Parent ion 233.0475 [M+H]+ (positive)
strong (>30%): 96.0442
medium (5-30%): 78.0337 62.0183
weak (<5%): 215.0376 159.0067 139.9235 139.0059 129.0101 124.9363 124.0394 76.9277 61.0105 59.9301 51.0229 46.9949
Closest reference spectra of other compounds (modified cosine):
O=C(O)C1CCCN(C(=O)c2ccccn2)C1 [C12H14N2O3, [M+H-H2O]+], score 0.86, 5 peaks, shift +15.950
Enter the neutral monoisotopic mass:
232.0403
Proposed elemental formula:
C12H9ClN2O
Label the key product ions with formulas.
78.0337 C5H4N+
Structural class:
Benzene and substituted derivatives / Anilides
Which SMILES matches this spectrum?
O=C(Nc1cccc(Cl)c1)c1ccccn1
What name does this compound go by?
2-picolinic-acid 3-chloroaniline
Instrument:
Orbitrap ID-X
CE:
NCE 60%
